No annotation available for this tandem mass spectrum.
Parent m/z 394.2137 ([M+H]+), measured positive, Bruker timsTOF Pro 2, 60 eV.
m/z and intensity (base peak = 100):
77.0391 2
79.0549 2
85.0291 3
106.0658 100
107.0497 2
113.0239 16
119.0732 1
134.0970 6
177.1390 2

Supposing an [M+H]+ ion, M works out to 394.2137 - 1.0073 = 393.2064 Da.
formula_candidates=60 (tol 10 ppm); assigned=C23H27N3O3; error=+3.0 ppm; rdbe=12
The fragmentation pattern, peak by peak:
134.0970 C9H12N+, loss of C14H16N2O3
113.0239 C5H5O3+, loss of C18H23N3
106.0658 C7H8N+, loss of C16H20N2O3
85.0291 C4H5O2+, loss of C19H23N3O
Final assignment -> rac-(1R,2R)-2-[(4-{[4-(3-methylphenyl)piperazin-1-yl]methyl}phenyl)carbamoyl]cyclopropane-1-carboxylic acid, C23H27N3O3, Cc1cccc(N2CCN(Cc3ccc(NC(=O)C4CC4C(=O)O)cc3)CC2)c1
